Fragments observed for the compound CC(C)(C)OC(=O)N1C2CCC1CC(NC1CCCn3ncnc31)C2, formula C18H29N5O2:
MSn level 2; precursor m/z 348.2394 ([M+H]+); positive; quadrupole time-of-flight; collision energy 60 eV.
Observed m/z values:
mz         intensity  annotation
================================
67.052     0.026
68.049     0.120      C4H6N+
69.044     0.062
69.058     0.035      C4H7N+
70.066     0.069      C4H8N+
78.049     0.032
79.055     0.028      C6H7+
82.066     0.206      C5H8N+
91.054     0.036      C7H7+
92.056     0.029
93.069     0.059      C7H9+
95.049     0.024      C6H7O+
106.064    0.044      C7H8N+
110.097    0.117      C7H12N+
117.054    0.025
120.055    0.039      C6H6N3+
122.071    1.000      C6H8N3+
139.100    0.029
223.146    0.042      C12H19N2O2+
Ion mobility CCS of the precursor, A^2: 181.8
